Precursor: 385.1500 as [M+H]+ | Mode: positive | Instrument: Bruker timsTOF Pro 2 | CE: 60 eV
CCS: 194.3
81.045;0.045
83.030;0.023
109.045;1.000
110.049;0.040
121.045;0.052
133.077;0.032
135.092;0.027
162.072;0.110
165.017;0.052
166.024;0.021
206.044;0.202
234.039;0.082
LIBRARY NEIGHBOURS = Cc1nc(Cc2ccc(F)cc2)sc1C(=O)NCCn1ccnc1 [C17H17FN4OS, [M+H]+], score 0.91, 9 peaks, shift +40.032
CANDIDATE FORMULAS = C20H21FN4OS (+1.9 ppm), C10H25ClF3N6O2P (+2.6 ppm), C21H22FN2O2P (+6.3 ppm), C17H25FN4OS2 (-6.9 ppm), C17H17FN8O2 (-8.1 ppm); 118 CHNOPSFCl formulas within 10 ppm
FORMULA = C20H21FN4OS
SMILES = Cc1nc(Cc2ccc(F)cc2)sc1C(=O)N1CCCC(c2ccn[nH]2)C1
NAME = 1-{2-[(4-fluorophenyl)methyl]-4-methyl-1,3-thiazole-5-carbonyl}-3-(1H-pyrazol-5-yl)piperidine
